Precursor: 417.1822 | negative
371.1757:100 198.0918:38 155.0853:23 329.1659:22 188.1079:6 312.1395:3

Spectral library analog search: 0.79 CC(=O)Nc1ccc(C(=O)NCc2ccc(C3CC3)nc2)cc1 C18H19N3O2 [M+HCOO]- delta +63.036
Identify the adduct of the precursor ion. [M+HCOO]-
Calc. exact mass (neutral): 372.1838
Formula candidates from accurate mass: C15H26FN6O2P (+0.3 ppm), C24H24N2O2 (+0.6 ppm), C11H29ClN8O2S (+4.6 ppm); 70 CHNOPSFCl formulas within 10 ppm
From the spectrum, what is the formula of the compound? C24H24N2O2
What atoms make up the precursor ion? C25H25N2O4-
Peak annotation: 371.1757 C24H23N2O2-, 329.1659 C22H21N2O-, 312.1395 C22H18NO-, 198.0918 C13H12NO-, 188.1079 C12H14NO-
Structure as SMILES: CC(=O)N1CCc2ccccc2C1CC(=O)NCc1ccc2ccccc2c1
Identify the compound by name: 2-(2-acetyl-1,2,3,4-tetrahydroisoquinolin-1-yl)-N-[(naphthalen-2-yl)methyl]acetamide
Instrument: Bruker timsTOF Pro 2
Energy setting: stepped 20/40/60 eV
CCS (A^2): 202.7
